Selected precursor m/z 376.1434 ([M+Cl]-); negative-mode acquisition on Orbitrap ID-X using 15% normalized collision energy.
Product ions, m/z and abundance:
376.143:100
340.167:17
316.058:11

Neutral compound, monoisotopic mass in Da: 341.1739
Q: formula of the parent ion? C19H23ClN3O3-
Assign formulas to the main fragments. 340.167 C19H22N3O3-
Fragment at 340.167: C19H22N3O3-
Precursor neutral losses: ClH (hydrogen chloride) to 340.167
Predicted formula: C19H23N3O3
How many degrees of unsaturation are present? 10
Please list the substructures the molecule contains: amide; benzene ring; pyridine
2D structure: O(CC(=O)NCCCNC(=O)c1ccc(C)nc1)c1cccc(C)c1
